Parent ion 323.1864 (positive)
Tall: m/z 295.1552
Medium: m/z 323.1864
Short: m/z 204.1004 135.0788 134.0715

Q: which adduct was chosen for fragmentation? [M+H]+. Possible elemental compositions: C9H20F2N10O (+0.5 ppm), C19H22N4O (-0.7 ppm), C11H26N6O3S (+1.3 ppm), C12H19FN10 (+4.0 ppm); 13 CHNOPSFCl formulas within 5 ppm. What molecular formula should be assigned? C19H22N4O. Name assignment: 1-Benzyl-4-(6-cyclobutylpyrimidin-4-yl)piperazin-2-one. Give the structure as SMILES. C1(=O)CN(c2cc(C3CCC3)ncn2)CCN1Cc1ccccc1. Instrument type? Orbitrap ID-X. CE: 45% (normalized).
